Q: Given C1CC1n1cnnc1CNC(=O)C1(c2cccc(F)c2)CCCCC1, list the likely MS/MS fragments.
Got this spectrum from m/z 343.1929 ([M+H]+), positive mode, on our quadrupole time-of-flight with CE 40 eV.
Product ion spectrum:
70.040; 3 "C2H4N3+"
81.070; 14 "C6H9+"
97.051; 3 "C3H5N4+"
109.045; 100 "C7H6F+"
110.072; 31 "C5H8N3+"
122.072; 18 "C6H8N3+"
123.066; 5 "C5H7N4+"
135.061; 16 "C9H8F+"
139.098; 51 "C6H11N4+"
177.108; 18 "C12H14F+"
CCS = 181.9
